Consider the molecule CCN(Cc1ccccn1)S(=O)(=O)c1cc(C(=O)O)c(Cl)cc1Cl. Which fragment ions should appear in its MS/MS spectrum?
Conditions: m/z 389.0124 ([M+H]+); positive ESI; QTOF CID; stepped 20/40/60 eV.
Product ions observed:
**big peaks (over 30%)** 93.0577 389.0133 92.0499
**mid-size peaks (5 to 30%)** 135.0922 279.9597 65.0391
**small peaks (up to 5%)** 107.0607 118.0652 371.0016 78.0342 188.9515 80.0496 243.9837
CCS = 183.7
